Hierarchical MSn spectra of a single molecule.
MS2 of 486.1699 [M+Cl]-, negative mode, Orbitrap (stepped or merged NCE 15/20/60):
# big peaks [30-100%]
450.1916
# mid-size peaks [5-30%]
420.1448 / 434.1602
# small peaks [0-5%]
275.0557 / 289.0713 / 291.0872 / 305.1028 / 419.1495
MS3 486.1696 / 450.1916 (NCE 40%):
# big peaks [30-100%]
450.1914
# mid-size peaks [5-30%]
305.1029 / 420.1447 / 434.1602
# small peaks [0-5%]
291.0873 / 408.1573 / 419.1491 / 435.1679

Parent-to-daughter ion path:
C27H25ClN5O2-, minus ClH gives C27H24N5O2-
1. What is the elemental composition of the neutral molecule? C27H25N5O2
2. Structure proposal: COc1ccc2c(Nc3cc(NC(=O)c4cccc(C(C)(C)C#N)c4)ccc3C)ncnc2c1
